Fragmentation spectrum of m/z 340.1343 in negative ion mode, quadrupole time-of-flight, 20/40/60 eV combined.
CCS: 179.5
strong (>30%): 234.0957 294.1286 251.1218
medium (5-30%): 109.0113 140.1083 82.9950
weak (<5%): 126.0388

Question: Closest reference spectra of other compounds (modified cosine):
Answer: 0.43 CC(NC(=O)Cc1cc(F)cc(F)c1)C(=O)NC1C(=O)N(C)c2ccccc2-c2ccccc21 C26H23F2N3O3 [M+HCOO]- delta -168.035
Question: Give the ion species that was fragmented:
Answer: [M+HCOO]-
Question: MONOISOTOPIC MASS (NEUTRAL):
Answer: 295.1354
Question: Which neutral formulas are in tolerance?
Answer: C14H21N3O2S (+2.2 ppm), C19H18FNO (-3.9 ppm), C16H22ClNO2 (+7.4 ppm); 22 CHNOPSFCl formulas within 10 ppm
Question: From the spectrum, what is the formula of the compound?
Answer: C14H21N3O2S
Question: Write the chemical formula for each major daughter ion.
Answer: 294.1286 C14H20N3O2S-, 251.1218 C13H19N2OS-, 234.0957 C13H16NOS-
Question: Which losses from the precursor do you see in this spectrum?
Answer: CH2O2 (formic acid from the adduct) to 294.1286
Question: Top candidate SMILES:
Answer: NC(=O)NC(CC(=O)NCC1CCCC1)c1cccs1
